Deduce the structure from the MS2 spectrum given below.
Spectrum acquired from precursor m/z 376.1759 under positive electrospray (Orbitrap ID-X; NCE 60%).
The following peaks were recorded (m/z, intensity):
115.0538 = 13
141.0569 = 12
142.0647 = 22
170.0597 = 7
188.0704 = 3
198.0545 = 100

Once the [M+H]+ adduct is accounted for, M = 376.1759 - 1.0073 = 375.1686 Da.
Of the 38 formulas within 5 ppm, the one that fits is C21H21N5O2 (-2.4 ppm, RDBE 14).
Fragment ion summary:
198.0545 C12H8NO2+, loss of C9H14N4
188.0704 C11H10NO2+, loss of C10H12N4
170.0597 C11H8NO+, loss of C10H14N4O
142.0647 C10H8N+, loss of C11H14N4O2
141.0569 C10H7N+, loss of C11H15N4O2
Candidate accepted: Nc1nccc(C2CCCN(C(=O)c3ccc(Oc4cccnc4)cc3)C2)n1, C21H21N5O2.
